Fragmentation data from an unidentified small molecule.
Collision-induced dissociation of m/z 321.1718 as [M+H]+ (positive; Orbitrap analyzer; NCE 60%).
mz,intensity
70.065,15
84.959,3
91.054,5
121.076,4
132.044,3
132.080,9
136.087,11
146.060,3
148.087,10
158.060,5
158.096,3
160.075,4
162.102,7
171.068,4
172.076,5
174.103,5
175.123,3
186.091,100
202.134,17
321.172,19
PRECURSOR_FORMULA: C19H21N4O+
Top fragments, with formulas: 202.134 C12H16N3+; 186.091 C12H12NO+; 162.102 C9H12N3+; 158.060 C10H8NO+; 148.087 C8H10N3+; 136.087 C7H10N3+; 132.080 C9H10N+; 70.065 C4H8N+
Peak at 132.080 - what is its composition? C9H10N+
Write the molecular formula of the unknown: C19H20N4O
Structure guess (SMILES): c1ccc2oc(C3CCCN(c4ncnc5c4CCC5)C3)nc2c1
